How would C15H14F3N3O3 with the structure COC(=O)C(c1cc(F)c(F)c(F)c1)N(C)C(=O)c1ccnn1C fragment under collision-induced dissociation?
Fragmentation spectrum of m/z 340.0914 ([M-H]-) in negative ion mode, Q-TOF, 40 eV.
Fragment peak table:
77.0391 (27), 81.0452 (50, C4H5N2-), 93.0458 (43, C5H5N2-), 199.0556 (36), 250.0598 (527, C12H7F3N3-), 294.0495 (999, C13H7F3N3O2-), 295.0585 (36)
CCS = 168.2
